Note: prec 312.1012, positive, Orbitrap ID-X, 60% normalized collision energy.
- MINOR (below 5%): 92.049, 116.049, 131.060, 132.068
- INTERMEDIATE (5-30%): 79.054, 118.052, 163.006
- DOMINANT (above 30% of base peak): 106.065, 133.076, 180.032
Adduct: [M+H]+
Precursor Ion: C16H15ClN5+
Fragments: 180.032 C8H7ClN3+, 133.076 C8H9N2+, 106.065 C7H8N+
Formula: C16H14ClN5
Smiles: Clc1ccc2ncnc(N3C4CCC3c3cn[nH]c3C4)c2c1
